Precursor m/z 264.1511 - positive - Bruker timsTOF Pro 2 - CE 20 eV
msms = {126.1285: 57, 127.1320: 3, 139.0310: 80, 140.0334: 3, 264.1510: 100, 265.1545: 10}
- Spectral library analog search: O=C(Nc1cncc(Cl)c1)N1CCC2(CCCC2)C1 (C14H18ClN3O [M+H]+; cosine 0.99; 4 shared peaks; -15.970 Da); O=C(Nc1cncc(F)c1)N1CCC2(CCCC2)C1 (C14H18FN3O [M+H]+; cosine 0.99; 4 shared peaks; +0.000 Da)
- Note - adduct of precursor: [M+H]+
- What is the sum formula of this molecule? C14H18FN3O
- Peak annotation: 139.0310 C6H4FN2O+, 126.1285 C8H16N+
- Output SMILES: O=C(Nc1cncc(F)c1)N1CC2CCCCC2C1
